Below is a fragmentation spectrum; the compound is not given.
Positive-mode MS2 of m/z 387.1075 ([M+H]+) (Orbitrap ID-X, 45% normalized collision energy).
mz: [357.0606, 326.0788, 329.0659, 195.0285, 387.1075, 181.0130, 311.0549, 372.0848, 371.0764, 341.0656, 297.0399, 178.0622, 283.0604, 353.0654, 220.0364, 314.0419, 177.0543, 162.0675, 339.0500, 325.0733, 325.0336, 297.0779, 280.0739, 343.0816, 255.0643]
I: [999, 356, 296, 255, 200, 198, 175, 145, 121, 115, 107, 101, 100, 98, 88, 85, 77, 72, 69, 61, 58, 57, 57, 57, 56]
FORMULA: C20H18O8
SMILES: COc1cc(-c2coc3cc4c(c(OC)c3c2=O)OCO4)cc(OC)c1OC
NAME: Irisflorentin
